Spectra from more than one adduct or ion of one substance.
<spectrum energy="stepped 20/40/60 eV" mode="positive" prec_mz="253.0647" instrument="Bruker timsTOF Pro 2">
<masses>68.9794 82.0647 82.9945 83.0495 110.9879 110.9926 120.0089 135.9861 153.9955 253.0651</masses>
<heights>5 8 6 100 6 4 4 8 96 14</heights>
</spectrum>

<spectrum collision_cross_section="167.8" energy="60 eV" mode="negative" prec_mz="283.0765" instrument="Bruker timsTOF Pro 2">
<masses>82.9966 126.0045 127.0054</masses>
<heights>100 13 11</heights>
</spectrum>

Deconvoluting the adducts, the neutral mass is 284.0836 from 253.0647 as [M+H-CH3OH]+, 284.0838 from 283.0765 as [M-H]-.
Molecular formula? C12H16N2O4S
Label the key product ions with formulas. from the [M-H]- precursor, 82.9966 C4H3S-
Give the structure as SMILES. C1(CNC(=O)c2cc(C(N)=O)cs2)(OC)CCOC1
